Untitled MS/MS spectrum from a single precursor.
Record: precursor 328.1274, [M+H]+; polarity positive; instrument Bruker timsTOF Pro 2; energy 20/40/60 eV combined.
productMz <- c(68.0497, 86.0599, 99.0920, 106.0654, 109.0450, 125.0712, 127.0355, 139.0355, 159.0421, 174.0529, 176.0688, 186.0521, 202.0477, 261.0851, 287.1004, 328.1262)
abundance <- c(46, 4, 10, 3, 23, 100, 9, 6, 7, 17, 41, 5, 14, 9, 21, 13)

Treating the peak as [M+H]+ leaves a neutral of 328.1274 - 1.0073 = 327.1201 Da.
Of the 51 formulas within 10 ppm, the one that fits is C15H16F3N3O2 (+2.0 ppm, RDBE 8).
Fragment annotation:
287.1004 C13H14F3N2O2+, loss of C2H3N
202.0477 C9H7F3NO+, loss of C6H10N2O
176.0688 C8H9F3N+, loss of C7H8N2O2
174.0529 C8H7F3N+, loss of C7H10N2O2
125.0712 C6H9N2O+, loss of C9H8F3NO
99.0920 C5H11N2+, loss of C10H6F3NO2
68.0497 C4H6N+, loss of C11H11F3N2O2
Which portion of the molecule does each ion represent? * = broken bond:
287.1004 *C(C)N(C)C(=O)C(=O)Nc1cccc(CC(F)(F)F)c1
202.0477 *C(=O)Nc1cccc(CC(F)(F)F)c1
176.0688 *Nc1cccc(CC(F)(F)F)c1
174.0529 *Nc1cccc(CC(F)(F)F)c1
Everything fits CC(CC#N)N(C)C(=O)C(=O)Nc1cccc(CC(F)(F)F)c1, a C15H16F3N3O2 molecule.
